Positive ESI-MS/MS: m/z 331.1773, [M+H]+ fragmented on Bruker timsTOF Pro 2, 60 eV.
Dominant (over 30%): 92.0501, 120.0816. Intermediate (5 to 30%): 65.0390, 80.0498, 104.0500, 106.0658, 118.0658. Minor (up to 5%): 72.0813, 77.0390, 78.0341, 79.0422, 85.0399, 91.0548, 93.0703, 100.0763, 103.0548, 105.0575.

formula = C17H22N4O3
smiles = Cc1nnc(C2CN(C(=O)C(C)(C)c3cccnc3)CC(C)O2)o1
